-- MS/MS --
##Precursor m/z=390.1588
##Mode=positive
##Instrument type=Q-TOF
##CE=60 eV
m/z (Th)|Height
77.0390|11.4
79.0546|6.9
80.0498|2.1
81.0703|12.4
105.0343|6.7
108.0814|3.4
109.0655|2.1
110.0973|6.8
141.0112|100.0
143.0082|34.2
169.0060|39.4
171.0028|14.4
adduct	[M+H]+
fragments	169.0060 C8H6ClO2+; 141.0112 C7H6ClO+; 81.0703 C6H9+; 79.0546 C6H7+; 77.0390 C6H5+
formula	C20H24ClN3O3
rdbe	10
groups	carboxylic acid; tertiary amine; benzene ring; pyrrolidine; aryl chloride
smiles	CC(C)c1noc(C23CCCC2CN(Cc2ccc(C(=O)O)c(Cl)c2)C3)n1
